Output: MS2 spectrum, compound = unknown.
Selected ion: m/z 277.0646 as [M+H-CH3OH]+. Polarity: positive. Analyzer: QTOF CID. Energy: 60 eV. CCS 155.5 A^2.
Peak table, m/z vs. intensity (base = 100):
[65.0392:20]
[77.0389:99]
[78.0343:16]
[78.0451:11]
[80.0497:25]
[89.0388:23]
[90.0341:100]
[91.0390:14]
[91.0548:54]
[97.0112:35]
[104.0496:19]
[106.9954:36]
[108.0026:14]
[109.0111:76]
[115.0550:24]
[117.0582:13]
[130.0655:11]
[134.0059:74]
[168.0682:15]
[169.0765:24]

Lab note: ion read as [M+H-CH3OH]+, so M = 277.0646 + 31.0189 = 308.0835 Da.
63 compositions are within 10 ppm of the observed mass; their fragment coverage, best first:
C14H16N2O4S +1.5 ppm, 98%
C11H17FN2O5S -2.2 ppm, 98%
C8H17N6O3PS +4.8 ppm, 98%
C12H18F2N2OS2 +2.2 ppm, 91%
Rather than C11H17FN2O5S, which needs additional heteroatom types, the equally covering C14H16N2O4S is selected (+1.5 ppm, RDBE 8).
How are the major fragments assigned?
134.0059 C7H4NS+, loss of C6H9NO3
109.0111 C6H5S+, loss of C7H8N2O3
106.9954 C6H3S+, loss of C7H10N2O3
97.0112 C5H5S+, loss of C8H8N2O3
91.0548 C7H7+, loss of C6H6N2O3S; benzyl/tropylium
90.0341 C6H4N+, loss of C7H9NO3S
89.0388 C7H5+, loss of C6H8N2O3S
80.0497 C5H6N+, loss of C8H7NO3S
77.0389 C6H5+, loss of C7H8N2O3S; phenyl
Substructure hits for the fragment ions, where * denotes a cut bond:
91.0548 *Cc1ccccc1*
89.0388 *Cc1ccccc1*
77.0389 *c1ccccc1*
Compound: COCc1ccccc1S(=O)(=O)Nc1nocc1C1CC1; Formula: C14H16N2O4S
